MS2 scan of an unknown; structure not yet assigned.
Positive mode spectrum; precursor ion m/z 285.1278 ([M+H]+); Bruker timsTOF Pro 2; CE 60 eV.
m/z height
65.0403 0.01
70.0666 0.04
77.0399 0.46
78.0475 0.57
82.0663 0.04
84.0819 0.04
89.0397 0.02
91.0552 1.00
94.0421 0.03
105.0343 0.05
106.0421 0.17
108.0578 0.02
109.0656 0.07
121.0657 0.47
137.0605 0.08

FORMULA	C13H20N2O3S
SMILES	COc1ccc(S(=O)(=O)N2CCCC2CN)c(C)c1
NAME	1-[1-(4-methoxy-2-methylbenzenesulfonyl)pyrrolidin-2-yl]methanamine
